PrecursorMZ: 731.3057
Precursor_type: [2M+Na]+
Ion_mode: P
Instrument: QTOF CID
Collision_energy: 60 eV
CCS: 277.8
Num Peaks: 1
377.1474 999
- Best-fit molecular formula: C20H22N2O4
